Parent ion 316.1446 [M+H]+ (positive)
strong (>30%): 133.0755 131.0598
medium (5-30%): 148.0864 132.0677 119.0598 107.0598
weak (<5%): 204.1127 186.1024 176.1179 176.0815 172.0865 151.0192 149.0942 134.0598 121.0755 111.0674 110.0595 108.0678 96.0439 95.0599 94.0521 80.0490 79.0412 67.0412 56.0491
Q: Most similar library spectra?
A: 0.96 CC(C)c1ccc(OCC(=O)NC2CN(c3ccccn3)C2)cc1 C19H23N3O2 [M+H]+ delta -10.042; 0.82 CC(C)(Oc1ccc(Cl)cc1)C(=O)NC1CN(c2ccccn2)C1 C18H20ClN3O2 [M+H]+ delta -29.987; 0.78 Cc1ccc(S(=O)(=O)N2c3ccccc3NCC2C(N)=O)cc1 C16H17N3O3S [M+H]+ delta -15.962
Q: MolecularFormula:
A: C17H18FN3O2
Q: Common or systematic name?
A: 2-(2-fluorophenoxy)-N-[1-(pyridin-2-yl)azetidin-3-yl]propanamide
Q: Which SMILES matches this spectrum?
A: CC(Oc1ccccc1F)C(=O)NC1CN(c2ccccn2)C1
Q: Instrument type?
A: Orbitrap ID-X
Q: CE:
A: 60% (normalized)
